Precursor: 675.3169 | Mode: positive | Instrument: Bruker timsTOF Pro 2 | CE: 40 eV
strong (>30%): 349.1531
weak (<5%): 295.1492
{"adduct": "[2M+Na]+", "formula": "C19H22N2O3", "fragments": "349.1531 C19H22N2NaO3+"}
